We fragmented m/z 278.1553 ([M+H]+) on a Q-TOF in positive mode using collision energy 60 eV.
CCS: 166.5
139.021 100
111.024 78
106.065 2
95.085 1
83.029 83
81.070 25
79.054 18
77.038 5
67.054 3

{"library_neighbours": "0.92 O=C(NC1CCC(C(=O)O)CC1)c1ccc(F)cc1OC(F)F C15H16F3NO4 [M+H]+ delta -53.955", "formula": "C16H20FNO2", "rdbe": "7", "groups": "amide, phenol, benzene ring, aryl fluoride", "smiles": "O=C(NC1CC1C1CCCCC1)c1ccc(O)c(F)c1"}
